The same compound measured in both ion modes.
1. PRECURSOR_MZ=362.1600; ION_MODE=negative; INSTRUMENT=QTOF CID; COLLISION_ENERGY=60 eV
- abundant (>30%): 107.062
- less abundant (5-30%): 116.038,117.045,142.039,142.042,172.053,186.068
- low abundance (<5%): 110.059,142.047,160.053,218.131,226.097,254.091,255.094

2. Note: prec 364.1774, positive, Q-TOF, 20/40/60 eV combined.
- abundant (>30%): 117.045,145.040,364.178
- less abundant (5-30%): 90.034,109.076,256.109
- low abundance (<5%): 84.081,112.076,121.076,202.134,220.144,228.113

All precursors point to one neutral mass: 363.1673 from 362.1600 as [M-H]-, 363.1701 from 364.1774 as [M+H]+.
{"formula": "C20H21N5O2", "fragments": "from the [M-H]- precursor, 117.045 C7H5N2-, 116.038 C7H4N2-, 107.062 C6H7N2-", "smiles": "Cc1ccc(NC(=O)C2CCCN(C(=O)c3ccc4[nH]cnc4c3)C2)nc1", "name": "1-(1H-1,3-benzodiazole-5-carbonyl)-N-(5-methylpyridin-2-yl)piperidine-3-carboxamide"}
